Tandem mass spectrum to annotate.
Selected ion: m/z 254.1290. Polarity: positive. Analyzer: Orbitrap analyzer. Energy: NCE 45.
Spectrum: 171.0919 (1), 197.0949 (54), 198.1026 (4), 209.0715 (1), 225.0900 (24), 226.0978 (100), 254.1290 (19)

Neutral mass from [M+H]+: 254.1290 - 1.0073 = 253.1217 Da.
The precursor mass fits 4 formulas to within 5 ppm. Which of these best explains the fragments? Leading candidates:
C7H17ClFN7 -0.3 ppm, 68%
C15H15N3O +0.8 ppm, 100%
C7H19N5O3S +3.4 ppm, 100%
C12H16FN3O2 -3.7 ppm, 14%
Parsimony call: C15H15N3O (+0.8 ppm, RDBE 10) beats C7H19N5O3S, which covers the fragments equally but needs more heteroatom kinds.
How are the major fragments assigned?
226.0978 C13H12N3O+, loss of ethylene (C2H4)
225.0900 C13H11N3O+, loss of C2H5
198.1026 C12H12N3+, loss of C3H4O
Pieces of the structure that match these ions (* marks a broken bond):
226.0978 *Oc1ccc2nc3cc(N)ccc3c(N)c2c1
225.0900 *Oc1ccc2nc3cc(N)ccc3c(N)c2c1
Likely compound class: Benzoquinolines
We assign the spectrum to Ethacridine, formula C15H15N3O, SMILES CCOc1ccc2nc3cc(N)ccc3c(N)c2c1.
